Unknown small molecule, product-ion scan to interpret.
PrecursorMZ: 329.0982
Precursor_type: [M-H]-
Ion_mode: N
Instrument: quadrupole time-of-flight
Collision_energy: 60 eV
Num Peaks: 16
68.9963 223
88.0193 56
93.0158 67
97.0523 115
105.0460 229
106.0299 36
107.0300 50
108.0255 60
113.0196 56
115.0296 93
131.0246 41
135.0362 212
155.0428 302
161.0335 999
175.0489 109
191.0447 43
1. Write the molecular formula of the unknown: C12H13F3N6O2
2. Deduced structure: O=C(Cn1nc(C(F)(F)F)c2c1CCOC2)Nc1nncn1C
